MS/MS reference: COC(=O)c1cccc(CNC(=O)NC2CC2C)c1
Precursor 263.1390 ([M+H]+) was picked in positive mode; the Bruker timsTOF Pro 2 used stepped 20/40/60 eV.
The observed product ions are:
-----
72.081 100 C4H10N+
89.038 11 C7H5+
91.054 33 C7H7+
119.050 21 C8H7O+
149.060 28 C9H9O2+
171.081 8
231.113 36 C13H15N2O2+
263.139 21 C14H19N2O3+
-----
Ion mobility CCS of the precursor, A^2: 162.6
